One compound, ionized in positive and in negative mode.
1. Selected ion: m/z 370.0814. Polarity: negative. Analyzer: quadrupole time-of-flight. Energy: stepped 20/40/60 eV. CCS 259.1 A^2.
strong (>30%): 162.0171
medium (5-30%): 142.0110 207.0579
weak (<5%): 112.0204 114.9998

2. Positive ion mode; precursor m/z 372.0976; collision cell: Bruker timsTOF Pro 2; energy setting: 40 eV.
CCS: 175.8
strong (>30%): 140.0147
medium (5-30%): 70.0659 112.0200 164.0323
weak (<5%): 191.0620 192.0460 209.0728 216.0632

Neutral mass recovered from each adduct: 371.0887 from 370.0814 as [M-H]-; 371.0903 from 372.0976 as [M+H]+.
Q: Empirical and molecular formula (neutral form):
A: C16H13F4N3O3
Q: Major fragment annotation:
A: from the [M-H]- precursor, 207.0579 C10H8FN2O2-; 162.0171 C6H3F3NO-; 142.0110 C6H2F2NO-
Q: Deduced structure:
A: O=C(c1cc(F)cnc1O)N1CCC(Oc2ccc(C(F)(F)F)cn2)C1
